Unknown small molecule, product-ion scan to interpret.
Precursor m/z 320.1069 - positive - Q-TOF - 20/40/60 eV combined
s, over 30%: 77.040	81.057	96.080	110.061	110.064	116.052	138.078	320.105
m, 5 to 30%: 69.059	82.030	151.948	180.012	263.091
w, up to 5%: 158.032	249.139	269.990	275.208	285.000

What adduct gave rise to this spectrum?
[M+H]+
neutral_monoisotopic_mass:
319.0991
Elemental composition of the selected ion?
C15H18N3O3S+
Q: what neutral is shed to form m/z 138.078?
C8H8NO2S
Predicted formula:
C15H17N3O3S
Groups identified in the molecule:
lactam, nitrile, sulfonamide, benzene ring, piperidine
Write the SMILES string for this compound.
Cc1cc(S(=O)(=O)N2CCCC3C(=O)NCC32)ccc1C#N
